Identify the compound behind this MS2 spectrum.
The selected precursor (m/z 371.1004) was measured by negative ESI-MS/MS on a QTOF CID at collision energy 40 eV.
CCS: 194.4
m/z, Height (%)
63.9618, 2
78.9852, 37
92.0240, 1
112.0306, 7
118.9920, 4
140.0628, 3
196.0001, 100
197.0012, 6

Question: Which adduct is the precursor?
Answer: [M-H]-
Question: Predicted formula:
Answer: C15H18F2N4O3S
Question: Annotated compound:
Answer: 2-[4-(difluoromethyl)-5-methanesulfonyl-2H-1,2,3-triazol-2-yl]-N-(2,4-dimethylphenyl)propanamide
Question: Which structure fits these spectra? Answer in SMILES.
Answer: Cc1ccc(NC(=O)C(C)n2nc(C(F)F)c(S(C)(=O)=O)n2)c(C)c1
